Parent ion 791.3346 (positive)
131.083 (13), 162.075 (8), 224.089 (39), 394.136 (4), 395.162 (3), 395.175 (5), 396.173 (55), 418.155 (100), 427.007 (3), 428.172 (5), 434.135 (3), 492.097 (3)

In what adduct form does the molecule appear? [2M+H]+
Exact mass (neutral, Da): 395.1645
State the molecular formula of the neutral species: C22H22FN3O3
Structure, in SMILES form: NC(=O)C1CN(C(=O)CCc2c(-c3ccccc3)[nH]c3ccc(F)cc23)CCO1
Instrument: Bruker timsTOF Pro 2
Collision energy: 40 eV
